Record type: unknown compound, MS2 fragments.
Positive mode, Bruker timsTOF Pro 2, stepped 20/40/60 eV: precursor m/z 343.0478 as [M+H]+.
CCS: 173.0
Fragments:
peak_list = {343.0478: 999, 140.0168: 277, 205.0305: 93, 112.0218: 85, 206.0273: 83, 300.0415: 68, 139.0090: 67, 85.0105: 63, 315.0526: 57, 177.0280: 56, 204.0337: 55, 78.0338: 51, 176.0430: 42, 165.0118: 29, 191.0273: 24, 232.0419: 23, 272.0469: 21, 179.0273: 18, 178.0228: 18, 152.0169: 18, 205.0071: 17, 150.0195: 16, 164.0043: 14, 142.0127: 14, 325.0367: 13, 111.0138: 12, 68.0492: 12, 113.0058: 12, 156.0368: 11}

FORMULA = C13H9F3N4O2S
SMILES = Cc1cc2c(=O)[nH]c(-c3cnc(OCC(F)(F)F)cn3)nc2s1
